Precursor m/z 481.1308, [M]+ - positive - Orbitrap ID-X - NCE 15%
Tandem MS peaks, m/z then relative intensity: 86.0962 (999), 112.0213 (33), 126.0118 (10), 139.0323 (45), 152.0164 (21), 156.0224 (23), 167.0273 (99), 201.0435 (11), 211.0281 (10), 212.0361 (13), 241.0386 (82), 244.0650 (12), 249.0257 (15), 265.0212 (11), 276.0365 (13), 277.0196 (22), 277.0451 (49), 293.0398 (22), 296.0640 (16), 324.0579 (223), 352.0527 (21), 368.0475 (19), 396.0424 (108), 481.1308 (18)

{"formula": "C19H25N6O5S2+", "class": "Beta lactams", "groups": "carboxylic acid, amide, lactam, quaternary ammonium, thioether, pyrrolidine, thiazole", "smiles": "CON=C(C(=O)NC1C(=O)N2C(C(=O)O)=C(C[N+]3(C)CCCC3)CSC12)c1csc(N)n1", "name": "cefepime"}
